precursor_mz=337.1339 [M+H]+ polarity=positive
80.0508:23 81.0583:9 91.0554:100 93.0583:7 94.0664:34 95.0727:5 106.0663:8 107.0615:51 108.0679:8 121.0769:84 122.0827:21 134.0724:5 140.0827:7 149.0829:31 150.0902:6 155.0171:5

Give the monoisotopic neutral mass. 336.1256. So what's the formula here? C15H20N4O3S. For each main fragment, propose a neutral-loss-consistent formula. 149.0829 C7H9N4+; 140.0827 C6H10N3O+; 134.0724 C7H8N3+; 121.0769 C7H9N2+; 107.0615 C6H7N2+; 91.0554 C7H7+; 81.0583 C5H7N+; 80.0508 C5H6N+. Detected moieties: methoxy, sulfonamide, benzene ring, pyrrolidine. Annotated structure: COC1CN(S(=O)(=O)c2ccccc2C)CC1c1cn(C)nn1. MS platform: Bruker timsTOF Pro 2. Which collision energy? 40 eV. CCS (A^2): 174.8.
